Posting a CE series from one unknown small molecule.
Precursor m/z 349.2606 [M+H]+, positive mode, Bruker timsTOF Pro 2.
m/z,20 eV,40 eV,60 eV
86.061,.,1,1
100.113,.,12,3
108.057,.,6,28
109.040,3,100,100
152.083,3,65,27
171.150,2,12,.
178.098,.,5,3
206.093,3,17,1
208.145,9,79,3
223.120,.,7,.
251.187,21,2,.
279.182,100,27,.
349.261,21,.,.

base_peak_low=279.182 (C14H23N4O2+); base_peak_high=109.040 (C5H5N2O+)
Fragments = 279.182 C14H23N4O2+; 251.187 C13H23N4O+; 208.145 C11H18N3O+; 206.093 C10H12N3O2+; 171.150 C9H19N2O+; 152.083 C7H10N3O+; 109.040 C5H5N2O+; 108.057 C5H6N3+
Formula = C19H32N4O2
Smiles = C(C)C(CC)n1nc(C)cc1C(=O)N1CCN(CC(C)C)C(=O)C1C
